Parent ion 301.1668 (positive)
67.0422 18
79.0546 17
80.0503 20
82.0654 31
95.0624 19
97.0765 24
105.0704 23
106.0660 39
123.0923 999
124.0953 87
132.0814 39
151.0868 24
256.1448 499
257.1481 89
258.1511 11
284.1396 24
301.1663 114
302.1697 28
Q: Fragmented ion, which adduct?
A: [M+H]+
Q: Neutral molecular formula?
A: C16H20N4O2
Q: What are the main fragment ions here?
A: 256.1448 C15H18N3O+, 132.0814 C9H10N+, 123.0923 C7H11N2+, 106.0660 C7H8N+
Q: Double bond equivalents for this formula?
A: 9
Q: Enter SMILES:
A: Cc1cc(C)n(C(C)C(=O)NC(C(N)=O)c2ccccc2)n1
Q: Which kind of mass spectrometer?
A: Bruker timsTOF Pro 2
Q: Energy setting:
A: 20/40/60 eV combined
Q: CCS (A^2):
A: 171.2
